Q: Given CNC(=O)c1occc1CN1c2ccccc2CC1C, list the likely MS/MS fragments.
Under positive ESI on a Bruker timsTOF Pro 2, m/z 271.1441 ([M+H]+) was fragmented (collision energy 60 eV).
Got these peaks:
[81.0337, 4] / [91.0546, 22] / [109.0289, 35] / [117.0577, 13] / [118.0656, 100] / [130.0661, 3] / [132.0813, 2] / [143.0739, 2] / [154.0656, 2] / [167.0747, 2] / [168.0812, 4] / [196.0772, 3]
